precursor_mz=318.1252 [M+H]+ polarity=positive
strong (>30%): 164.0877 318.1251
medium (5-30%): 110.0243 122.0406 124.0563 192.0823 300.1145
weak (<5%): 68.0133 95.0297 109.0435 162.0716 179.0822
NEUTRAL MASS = 317.1176
CANDIDATE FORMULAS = C18H20ClNO2 (-1.1 ppm), C16H16FN3O3 (+1.1 ppm), C11H16F5N3O2 (+5.2 ppm), C8H21ClFN7OS (-6.8 ppm); 50 CHNOPSFCl formulas within 10 ppm
FORMULA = C16H16FN3O3
RDBE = 10
SMILES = Cc1ocnc1C(=O)NC1CCCN(c2ccccc2F)C1=O
INSTRUMENT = Bruker timsTOF Pro 2
COLLISION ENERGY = 20/40/60 eV combined
CCS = 169.4
